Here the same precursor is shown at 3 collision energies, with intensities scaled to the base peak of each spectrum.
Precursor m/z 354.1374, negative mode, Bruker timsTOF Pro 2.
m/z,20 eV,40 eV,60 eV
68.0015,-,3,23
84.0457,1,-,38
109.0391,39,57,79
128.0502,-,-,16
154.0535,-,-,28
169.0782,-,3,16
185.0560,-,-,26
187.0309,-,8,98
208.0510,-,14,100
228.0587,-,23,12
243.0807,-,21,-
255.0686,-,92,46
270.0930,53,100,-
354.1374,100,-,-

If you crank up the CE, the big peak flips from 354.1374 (C18H17FN5O2-) to 208.0510 (C12H6N3O-).
1. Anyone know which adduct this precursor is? [M-H]-
2. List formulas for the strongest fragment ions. 228.0587 C12H7FN3O-, 208.0510 C12H6N3O-, 109.0391 C5H5N2O-, 68.0015 C2N2O-
3. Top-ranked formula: C18H18FN5O2
4. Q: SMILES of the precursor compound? N(Cc1nnc(C2CC2)o1)C(=O)c1ccc(-n2nc(C)cc2C)c(F)c1
5. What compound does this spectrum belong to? N-[(5-cyclopropyl-1,3,4-oxadiazol-2-yl)methyl]-4-(3,5-dimethyl-1H-pyrazol-1-yl)-3-fluorobenzamide
